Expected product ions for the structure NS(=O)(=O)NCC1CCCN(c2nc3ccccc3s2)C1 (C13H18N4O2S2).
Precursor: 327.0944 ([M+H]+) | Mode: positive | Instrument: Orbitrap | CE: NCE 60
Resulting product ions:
79.0541 = 4% (C6H7+)
81.0697 = 5% (C6H9+)
96.0806 = 5% (C6H10N+)
136.0215 = 21% (C7H6NS+)
149.0293 = 10%
150.0244 = 3% (C7H6N2S+)
151.0323 = 7% (C7H7N2S+)
162.0371 = 5% (C9H8NS+)
163.0323 = 27% (C8H7N2S+)
175.0323 = 3% (C9H7N2S+)
176.0402 = 4% (C9H8N2S+)
177.0480 = 100% (C9H9N2S+)
189.0479 = 47% (C10H9N2S+)
203.0636 = 22% (C11H11N2S+)
217.0794 = 14% (C12H13N2S+)
231.0949 = 23% (C13H15N2S+)
